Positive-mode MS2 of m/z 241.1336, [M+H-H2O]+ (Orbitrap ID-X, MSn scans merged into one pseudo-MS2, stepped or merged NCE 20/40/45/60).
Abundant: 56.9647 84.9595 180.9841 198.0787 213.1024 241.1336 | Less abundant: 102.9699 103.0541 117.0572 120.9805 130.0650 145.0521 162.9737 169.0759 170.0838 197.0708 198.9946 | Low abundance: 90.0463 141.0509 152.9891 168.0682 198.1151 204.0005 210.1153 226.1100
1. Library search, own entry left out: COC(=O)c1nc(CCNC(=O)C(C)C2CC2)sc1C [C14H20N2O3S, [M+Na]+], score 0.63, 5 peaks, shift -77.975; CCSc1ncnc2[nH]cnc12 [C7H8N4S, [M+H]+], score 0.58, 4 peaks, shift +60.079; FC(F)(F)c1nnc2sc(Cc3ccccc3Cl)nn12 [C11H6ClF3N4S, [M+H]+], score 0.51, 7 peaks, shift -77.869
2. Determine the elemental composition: C15H18N2O2
3. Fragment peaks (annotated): 213.1024 C13H13N2O+; 198.0787 C12H10N2O+; 169.0759 C11H9N2+; 145.0521 C9H7NO+; 117.0572 C8H7N+
4. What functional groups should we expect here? alcohol, methoxy, benzene ring, pyridine, piperidine
5. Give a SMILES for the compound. c12ccnc(N3CCCC(O)C3)c1cccc2OC
